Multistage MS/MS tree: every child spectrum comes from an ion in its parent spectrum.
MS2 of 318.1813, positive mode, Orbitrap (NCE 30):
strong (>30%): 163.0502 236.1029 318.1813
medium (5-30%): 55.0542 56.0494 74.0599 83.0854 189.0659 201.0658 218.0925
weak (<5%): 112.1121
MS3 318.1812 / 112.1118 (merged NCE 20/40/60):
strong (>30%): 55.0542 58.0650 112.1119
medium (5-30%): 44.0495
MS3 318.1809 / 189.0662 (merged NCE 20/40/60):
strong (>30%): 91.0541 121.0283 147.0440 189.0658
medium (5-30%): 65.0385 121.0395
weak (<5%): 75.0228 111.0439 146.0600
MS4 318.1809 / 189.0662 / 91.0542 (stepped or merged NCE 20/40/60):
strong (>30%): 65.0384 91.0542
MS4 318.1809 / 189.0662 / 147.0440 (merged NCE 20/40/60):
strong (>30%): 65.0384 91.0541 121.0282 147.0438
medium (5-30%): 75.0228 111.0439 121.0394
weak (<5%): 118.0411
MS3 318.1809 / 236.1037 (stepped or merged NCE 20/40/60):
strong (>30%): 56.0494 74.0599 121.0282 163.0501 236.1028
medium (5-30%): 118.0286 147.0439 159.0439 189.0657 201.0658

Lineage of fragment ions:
C17H24N3O3+, minus C10H10N2O3 gives C7H14N+
C17H24N3O3+, minus C7H15NO gives C10H9N2O2+, minus C3H2N2O2 gives C7H7+
C17H24N3O3+, minus C7H15NO gives C10H9N2O2+, minus CH2N2 gives C9H7O2+
C17H24N3O3+, minus C6H10 gives C11H14N3O3+
1. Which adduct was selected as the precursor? [M+H]+
2. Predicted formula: C17H23N3O3
3. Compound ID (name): 1-(cyclohexylamino)-3-[4-(1,3,4-oxadiazol-2-yl)phenoxy]propan-2-ol
4. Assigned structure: OC(CNC1CCCCC1)COc1ccc(-c2nnco2)cc1
